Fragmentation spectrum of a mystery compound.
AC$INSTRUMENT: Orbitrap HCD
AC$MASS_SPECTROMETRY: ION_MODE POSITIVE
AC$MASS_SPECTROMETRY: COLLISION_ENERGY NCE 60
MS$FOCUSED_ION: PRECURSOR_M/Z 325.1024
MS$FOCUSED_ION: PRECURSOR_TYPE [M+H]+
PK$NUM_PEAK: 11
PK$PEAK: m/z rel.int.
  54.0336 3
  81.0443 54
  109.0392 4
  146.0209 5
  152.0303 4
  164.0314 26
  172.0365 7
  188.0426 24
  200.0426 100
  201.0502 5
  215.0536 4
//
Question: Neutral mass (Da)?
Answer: 324.0946
Question: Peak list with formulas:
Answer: 215.0536 C8H6F3N4+, 200.0426 C8H5F3N3+, 188.0426 C7H5F3N3+, 109.0392 C5H5N2O+, 81.0443 C4H5N2+
Question: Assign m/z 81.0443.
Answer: C4H5N2+
Question: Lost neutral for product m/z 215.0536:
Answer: C5H6N2O
Question: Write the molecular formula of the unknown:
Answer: C13H11F3N6O
Question: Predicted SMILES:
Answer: n1(CC(=O)NCc2nnc3cc(C(F)(F)F)ccn23)ccnc1
